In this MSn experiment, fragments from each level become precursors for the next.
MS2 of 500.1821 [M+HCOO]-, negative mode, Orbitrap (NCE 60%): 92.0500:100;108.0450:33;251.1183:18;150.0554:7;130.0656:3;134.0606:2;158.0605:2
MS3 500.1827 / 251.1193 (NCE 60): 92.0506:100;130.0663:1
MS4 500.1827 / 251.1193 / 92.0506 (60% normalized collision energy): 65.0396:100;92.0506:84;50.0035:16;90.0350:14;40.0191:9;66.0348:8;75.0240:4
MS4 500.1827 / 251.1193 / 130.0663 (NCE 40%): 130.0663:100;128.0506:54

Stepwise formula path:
C28H26N3O6-, minus C12H11NO5 gives C16H15N2O-, minus C10H9NO gives C6H6N-
C28H26N3O6-, minus C12H11NO5 gives C16H15N2O-, minus C7H7NO gives C9H8N-
{"formula": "C27H25N3O4", "name": "1-(4-acetyl-3,4-dihydro-2H-1,4-benzoxazine-2-carbonyl)-N-phenyl-1,2,3,4-tetrahydroquinoline-2-carboxamide", "smiles": "CC(=O)N1CC(C(=O)N2c3ccccc3CCC2C(=O)Nc2ccccc2)Oc2ccccc21"}
